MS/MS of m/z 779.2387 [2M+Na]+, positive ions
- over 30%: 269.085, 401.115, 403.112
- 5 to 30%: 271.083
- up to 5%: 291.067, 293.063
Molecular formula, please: C18H20ClFN4O2
Which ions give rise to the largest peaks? 291.067 C13H14ClFN2NaO+
SMILES: O=C(CN1CCCCC1c1noc(C2CC2)n1)Nc1cc(Cl)ccc1F
Name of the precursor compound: N-(5-chloro-2-fluorophenyl)-2-[2-(5-cyclopropyl-1,2,4-oxadiazol-3-yl)piperidin-1-yl]acetamide
MS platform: Bruker timsTOF Pro 2
Which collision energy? 40 eV
CCS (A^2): 260.9
